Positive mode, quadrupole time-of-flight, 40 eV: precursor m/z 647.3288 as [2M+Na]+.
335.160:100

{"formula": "C16H20N6O", "fragments": "335.160 C16H20N6NaO+"}
